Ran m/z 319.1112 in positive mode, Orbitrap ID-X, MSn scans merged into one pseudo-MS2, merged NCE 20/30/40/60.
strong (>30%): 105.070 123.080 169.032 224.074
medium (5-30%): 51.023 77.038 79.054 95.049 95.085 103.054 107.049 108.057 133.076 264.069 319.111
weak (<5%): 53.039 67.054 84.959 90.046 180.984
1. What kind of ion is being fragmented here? [M+H]+
2. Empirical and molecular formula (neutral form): C16H18N2O3S
3. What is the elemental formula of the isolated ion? C16H19N2O3S+
4. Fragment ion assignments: 224.074 C11H14NO2S+, 169.032 C8H9O2S+, 133.076 C8H9N2+, 107.049 C7H7O+, 105.070 C8H9+, 103.054 C8H7+, 90.046 C7H6+, 77.038 C6H5+
5. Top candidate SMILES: c1(S(=O)(=O)N2CC(Oc3ccncc3)C2)cc(C)ccc1C
